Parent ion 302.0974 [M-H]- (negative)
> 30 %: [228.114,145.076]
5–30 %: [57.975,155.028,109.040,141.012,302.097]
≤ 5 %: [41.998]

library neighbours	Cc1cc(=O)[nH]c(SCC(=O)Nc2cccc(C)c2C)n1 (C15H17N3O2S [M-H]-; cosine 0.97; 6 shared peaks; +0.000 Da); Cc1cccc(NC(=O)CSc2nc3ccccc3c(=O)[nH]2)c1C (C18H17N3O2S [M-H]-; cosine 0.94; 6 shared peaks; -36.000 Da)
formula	C15H17N3O2S
fragments	145.076 C9H9N2-, 109.040 C5H5N2O-, 41.998 CNO-
diagnostic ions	41.998 = cyanate
smiles	O=C(NC1CCC(Oc2cnccn2)CC1)c1cccs1
instrument	Orbitrap ID-X
collision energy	NCE 20/30/60 merged
